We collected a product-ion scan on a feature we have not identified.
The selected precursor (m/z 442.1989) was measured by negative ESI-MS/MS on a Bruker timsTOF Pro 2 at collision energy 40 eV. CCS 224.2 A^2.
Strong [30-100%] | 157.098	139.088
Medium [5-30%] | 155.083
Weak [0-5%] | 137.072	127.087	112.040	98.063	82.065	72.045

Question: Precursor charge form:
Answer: [M+HCOO]-
Question: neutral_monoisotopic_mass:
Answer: 397.2002
Question: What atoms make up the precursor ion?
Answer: C23H28N3O6-
Question: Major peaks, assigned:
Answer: 157.098 C7H13N2O2-, 155.083 C7H11N2O2-, 139.088 C7H11N2O-
Question: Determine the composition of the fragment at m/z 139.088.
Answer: C7H11N2O-
Question: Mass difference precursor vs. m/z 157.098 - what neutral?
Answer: C16H15NO4
Question: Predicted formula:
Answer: C22H27N3O4
Question: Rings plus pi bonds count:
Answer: 11
Question: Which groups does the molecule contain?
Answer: amide; alcohol; methoxy; urea; benzene ring; pyrrolidine
Question: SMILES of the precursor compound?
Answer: CNC(=O)CC1CN(C(=O)NCc2ccc(-c3cccc(OC)c3)cc2)CC1O
